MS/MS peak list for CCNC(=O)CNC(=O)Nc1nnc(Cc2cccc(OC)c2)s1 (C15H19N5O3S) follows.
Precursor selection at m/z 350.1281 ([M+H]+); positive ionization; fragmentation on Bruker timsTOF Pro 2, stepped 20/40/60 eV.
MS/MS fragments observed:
248.049 100% "C11H10N3O2S+"
103.087 91% "C4H11N2O+"
121.066 49% "C8H9O+"
139.992 14% "C4H2N3OS+"
91.055 9% "C7H7+"
85.970 7%
250.047 7%
147.069 6%
69.009 3% "C2HN2O+"
77.039 3% "C6H5+"
305.070 3% "C13H13N4O3S+"
83.990 2% "C3H2NS+"
